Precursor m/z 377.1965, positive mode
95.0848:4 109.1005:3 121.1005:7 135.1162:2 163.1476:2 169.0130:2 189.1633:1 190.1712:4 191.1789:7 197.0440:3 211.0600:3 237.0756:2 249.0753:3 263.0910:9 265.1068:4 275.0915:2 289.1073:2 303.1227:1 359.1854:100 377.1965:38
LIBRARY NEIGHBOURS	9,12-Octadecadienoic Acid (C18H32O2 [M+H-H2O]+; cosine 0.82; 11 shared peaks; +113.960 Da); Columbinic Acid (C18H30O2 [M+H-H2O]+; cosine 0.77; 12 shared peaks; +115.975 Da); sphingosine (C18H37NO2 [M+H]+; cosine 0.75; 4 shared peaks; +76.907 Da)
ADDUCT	[M+H]+
CANDIDATE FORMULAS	C22H32OS2 (-0.6 ppm), C16H31F3O4S (-0.8 ppm), C17H24F4N4O (+1.6 ppm), C21H28O6 (+1.7 ppm), C15H24N10S (-3.7 ppm); 34 CHNOPSFCl formulas within 5 ppm
FORMULA	C21H28O6
FRAGMENTS	359.1854 C21H27O5+, 263.0910 C14H15O5+, 191.1789 C14H23+
SMILES	CC12CCC3C(C)(C)C(O)CCC3(C)C1Cc1c(oc(C(=O)O)cc1=O)O2
INSTRUMENT	Orbitrap ID-X
COLLISION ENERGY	NCE 15
